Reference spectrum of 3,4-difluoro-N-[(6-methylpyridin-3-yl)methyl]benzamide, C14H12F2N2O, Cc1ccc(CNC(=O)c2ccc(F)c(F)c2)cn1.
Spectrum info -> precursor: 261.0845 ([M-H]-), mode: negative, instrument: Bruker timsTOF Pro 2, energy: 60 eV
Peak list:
72.0002 0.02 C6-, 73.0087 0.57 C6H-, 92.0509 0.03 C6H6N-, 93.0153 1.00, 113.0208 0.24 C6H3F2-
CCS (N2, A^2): 159.7
